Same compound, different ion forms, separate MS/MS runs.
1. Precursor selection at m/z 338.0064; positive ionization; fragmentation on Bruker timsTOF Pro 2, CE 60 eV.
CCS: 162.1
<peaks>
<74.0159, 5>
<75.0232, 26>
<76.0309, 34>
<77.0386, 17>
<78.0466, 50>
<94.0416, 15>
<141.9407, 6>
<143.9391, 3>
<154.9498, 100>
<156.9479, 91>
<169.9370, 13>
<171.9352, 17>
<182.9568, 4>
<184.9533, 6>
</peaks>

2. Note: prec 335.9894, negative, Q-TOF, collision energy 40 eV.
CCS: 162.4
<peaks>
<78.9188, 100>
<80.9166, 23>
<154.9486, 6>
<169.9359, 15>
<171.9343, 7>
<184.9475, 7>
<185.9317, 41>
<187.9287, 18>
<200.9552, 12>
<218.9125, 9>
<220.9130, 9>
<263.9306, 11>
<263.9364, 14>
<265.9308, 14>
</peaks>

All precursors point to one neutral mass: 336.9991 from 338.0064 as [M+H]+; 336.9967 from 335.9894 as [M-H]-.
Elemental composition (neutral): C11H16BrNO4S. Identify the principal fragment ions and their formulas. from the [M-H]- precursor, 218.9125 C6H4BrO2S-, 169.9359 C6H3BrO-, 154.9486 C6H4Br-, 78.9188 Br-. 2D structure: CCC(CO)NS(=O)(=O)c1cc(Br)ccc1OC.
